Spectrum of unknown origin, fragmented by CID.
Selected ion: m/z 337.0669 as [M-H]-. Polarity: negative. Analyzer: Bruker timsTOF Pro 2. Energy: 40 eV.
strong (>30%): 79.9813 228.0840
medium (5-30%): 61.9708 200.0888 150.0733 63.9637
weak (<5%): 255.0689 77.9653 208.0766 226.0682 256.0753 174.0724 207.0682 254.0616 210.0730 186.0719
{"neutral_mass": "338.0737", "precursor_ion": "C15H14FN2O4S-", "formula": "C15H15FN2O4S", "smiles": "Cc1oc(S(N)(=O)=O)cc1C(=O)Nc1ccc(C2CC2)c(F)c1"}
